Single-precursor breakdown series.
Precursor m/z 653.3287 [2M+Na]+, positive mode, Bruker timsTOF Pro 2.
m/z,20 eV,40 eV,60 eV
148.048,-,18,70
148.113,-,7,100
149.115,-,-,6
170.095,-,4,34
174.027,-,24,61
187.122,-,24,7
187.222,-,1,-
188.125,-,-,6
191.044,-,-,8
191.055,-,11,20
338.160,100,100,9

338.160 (C16H21N5NaO2+) rules the low-energy spectrum, and 148.113 (C10H14N+) rules the high-energy one.
{"fragments": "338.160 C16H21N5NaO2+; 191.055 C6H8N4NaO2+; 174.027 C6H5N3NaO2+; 170.095 C10H13NNa+; 148.113 C10H14N+; 148.048 C5H7N3NaO+", "formula": "C16H21N5O2", "name": "1-(4-methyl-3-oxo-3,4-dihydropyrazin-2-yl)-3-{[4-(propylamino)phenyl]methyl}urea", "smiles": "CCCNc1ccc(CNC(=O)Nc2nccn(C)c2=O)cc1"}
